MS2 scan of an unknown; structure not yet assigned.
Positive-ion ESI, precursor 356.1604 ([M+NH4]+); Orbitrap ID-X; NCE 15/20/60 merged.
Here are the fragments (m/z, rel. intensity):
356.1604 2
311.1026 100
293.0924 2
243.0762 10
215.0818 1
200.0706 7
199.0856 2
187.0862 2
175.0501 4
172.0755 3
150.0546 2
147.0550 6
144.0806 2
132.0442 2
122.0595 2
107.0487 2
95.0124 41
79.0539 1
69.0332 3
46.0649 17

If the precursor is [M+NH4]+, then M = 356.1604 - 18.0338 = 338.1266 Da.
At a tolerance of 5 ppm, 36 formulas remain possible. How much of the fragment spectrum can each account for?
C19H18N2O4 -0.2 ppm, 97%
C10H20FN6O4P -0.6 ppm, 93%
C9H16F2N8O4 +0.9 ppm, 94%
C12H18N8O2S -2.3 ppm, 94%
C14H21F3N2O2S -3.0 ppm, 80%
Fragment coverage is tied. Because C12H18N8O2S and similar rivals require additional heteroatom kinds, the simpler C19H18N2O4 is chosen (-0.2 ppm; RDBE 12).
Annotated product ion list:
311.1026 C17H15N2O4+, loss of C2H7N
243.0762 C13H11N2O3+, loss of C6H11NO
200.0706 C12H10NO2+, loss of C7H12N2O2
95.0124 C5H3O2+, loss of C14H19N3O2
46.0649 C2H8N+, loss of C17H14N2O4
Note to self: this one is O=C(c1ccc2c(c1)N(C)C(=O)c1ccccc1O2)N1CCOCC1, C19H18N2O4.
